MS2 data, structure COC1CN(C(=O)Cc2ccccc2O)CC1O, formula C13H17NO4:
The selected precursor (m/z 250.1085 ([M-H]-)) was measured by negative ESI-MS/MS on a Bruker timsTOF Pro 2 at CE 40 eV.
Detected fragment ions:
77.0395|6
105.0344|5
107.0503|8
133.0299|100
